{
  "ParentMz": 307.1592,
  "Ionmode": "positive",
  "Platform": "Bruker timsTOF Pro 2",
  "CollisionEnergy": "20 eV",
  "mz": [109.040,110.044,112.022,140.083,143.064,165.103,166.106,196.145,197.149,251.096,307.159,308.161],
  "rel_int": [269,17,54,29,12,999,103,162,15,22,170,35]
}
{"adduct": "[M+H]+", "neutral_mass": "306.1514", "formula": "C15H22N4OS", "rdbe": "7", "smiles": "Cc1nn(C(C)(C)C)cc1C(=O)N(C)CCc1nccs1", "name": "1-tert-butyl-N,3-dimethyl-N-[2-(1,3-thiazol-2-yl)ethyl]-1H-pyrazole-4-carboxamide"}
